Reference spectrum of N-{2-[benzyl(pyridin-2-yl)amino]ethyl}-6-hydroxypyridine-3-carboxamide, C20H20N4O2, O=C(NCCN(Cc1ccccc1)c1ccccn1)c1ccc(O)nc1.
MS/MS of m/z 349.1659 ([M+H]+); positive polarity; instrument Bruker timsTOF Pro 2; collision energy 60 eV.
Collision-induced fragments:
[91.0554,999](C7H7+) [94.0301,102](C5H4NO+) [119.0614,68](C7H7N2+)
[122.0247,421](C6H4NO2+) [165.0664,52](C8H9N2O2+)
